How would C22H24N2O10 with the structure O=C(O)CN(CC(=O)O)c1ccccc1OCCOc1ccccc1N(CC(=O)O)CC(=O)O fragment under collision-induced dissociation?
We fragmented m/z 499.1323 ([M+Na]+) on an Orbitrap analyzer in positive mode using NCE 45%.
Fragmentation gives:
159.0656 999
145.0498 677
441.1291 426 C22H21N2O8+
383.1230 409 C20H19N2O6+
144.0421 315 C7H7NNaO+
293.1268 240
307.1429 179
248.0542 172
164.1071 156 C10H14NO+
148.0759 150 C9H10NO+
180.0503 101
265.0822 89
157.0498 85
274.0686 75 C12H13NNaO5+
132.0810 74
172.0725 74
